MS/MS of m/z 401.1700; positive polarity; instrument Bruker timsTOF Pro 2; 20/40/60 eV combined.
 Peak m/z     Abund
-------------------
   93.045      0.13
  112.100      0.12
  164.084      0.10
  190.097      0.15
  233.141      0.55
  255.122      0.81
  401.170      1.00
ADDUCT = [M+Na]+
PRECURSOR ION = C20H22N6NaO2+
FRAGMENTS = 255.122 C12H16N4NaO+, 233.141 C12H17N4O+, 190.097 C10H12N3O+
FORMULA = C20H22N6O2
GROUPS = amide, tertiary amine, benzene ring, piperazine
SMILES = Cc1cnc(C(=O)N2CCN(C(C)c3nc(-c4ccccc4)no3)CC2)cn1
